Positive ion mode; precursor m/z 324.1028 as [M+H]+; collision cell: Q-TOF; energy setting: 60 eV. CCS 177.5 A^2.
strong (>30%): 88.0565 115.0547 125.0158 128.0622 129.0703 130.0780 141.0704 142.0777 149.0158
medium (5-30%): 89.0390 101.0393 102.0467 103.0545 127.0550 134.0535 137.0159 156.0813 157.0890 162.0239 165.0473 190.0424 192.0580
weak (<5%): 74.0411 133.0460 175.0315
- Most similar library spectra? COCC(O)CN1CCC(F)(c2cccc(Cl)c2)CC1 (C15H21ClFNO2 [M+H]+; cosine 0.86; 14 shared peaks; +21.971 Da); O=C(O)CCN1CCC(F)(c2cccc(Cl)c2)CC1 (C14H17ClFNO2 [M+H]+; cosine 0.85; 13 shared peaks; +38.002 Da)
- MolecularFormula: C14H15ClFN5O
- Exam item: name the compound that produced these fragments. 1-[4-(2-chlorophenyl)-4-fluoropiperidin-1-yl]-2-(1H-1,2,3,4-tetrazol-1-yl)ethan-1-one
- Translate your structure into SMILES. N1(C(=O)Cn2cnnn2)CCC(F)(c2ccccc2Cl)CC1
